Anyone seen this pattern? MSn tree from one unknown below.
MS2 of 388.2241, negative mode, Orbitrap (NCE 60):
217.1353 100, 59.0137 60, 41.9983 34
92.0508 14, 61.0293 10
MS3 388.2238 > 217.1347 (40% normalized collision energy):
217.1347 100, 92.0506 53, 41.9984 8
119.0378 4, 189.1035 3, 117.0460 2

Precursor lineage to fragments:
C21H30N3O4- -(C8H13NO3)-> C13H17N2O-
adduct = [M-H]-
formula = C21H31N3O4
smiles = O=C(Nc1ccc(C(=O)N2CCCCCC2)cc1)N1CCC(OCCO)CC1
